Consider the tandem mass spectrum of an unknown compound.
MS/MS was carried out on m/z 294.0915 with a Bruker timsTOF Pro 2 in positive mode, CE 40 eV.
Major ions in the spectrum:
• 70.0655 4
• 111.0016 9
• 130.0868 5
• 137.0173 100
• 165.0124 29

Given [M+H]+, one obtains M = 294.0915 - 1.0073 = 293.0842 Da.
With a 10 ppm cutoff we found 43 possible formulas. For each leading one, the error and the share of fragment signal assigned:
C10H16FN3O4S -1.1 ppm, 80%
C13H15N3O3S +2.8 ppm, 100%
C12H17ClFNO4 +4.1 ppm, 100%
C7H15ClF3N5O2 -8.2 ppm, 80%
Result: C13H15N3O3S (+2.8 ppm, RDBE 8). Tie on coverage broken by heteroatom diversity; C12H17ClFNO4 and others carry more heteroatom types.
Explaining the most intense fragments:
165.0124 C7H5N2OS+, loss of C6H11NO2
137.0173 C6H5N2S+, loss of C7H11NO3
130.0868 C6H12NO2+, loss of C7H4N2OS
70.0655 C4H8N+, loss of C9H8N2O3S; pyrrolinium (proline/pyrrolidine immonium)
In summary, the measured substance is COC(=O)C1CCCN1C(=O)Cc1cn2ccsc2n1, of composition C13H15N3O3S.
Without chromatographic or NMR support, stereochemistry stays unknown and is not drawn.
